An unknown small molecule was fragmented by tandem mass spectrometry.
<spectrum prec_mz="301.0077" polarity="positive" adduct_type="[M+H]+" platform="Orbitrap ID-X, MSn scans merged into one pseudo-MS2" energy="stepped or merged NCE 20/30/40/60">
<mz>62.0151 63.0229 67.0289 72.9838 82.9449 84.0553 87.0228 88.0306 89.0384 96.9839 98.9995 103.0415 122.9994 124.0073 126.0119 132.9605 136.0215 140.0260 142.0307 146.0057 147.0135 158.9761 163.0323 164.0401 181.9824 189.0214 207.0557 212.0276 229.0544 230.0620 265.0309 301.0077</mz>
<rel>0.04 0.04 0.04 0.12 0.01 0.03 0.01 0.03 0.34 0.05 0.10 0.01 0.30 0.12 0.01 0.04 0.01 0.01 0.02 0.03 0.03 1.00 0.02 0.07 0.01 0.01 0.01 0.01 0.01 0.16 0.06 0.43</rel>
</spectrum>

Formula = C11H10Cl2N4S
Name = 2-[(3,4-dichlorobenzyl)sulfanyl]-4,6-pyrimidinediamine
Smiles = Nc1cc(N)nc(SCc2ccc(Cl)c(Cl)c2)n1
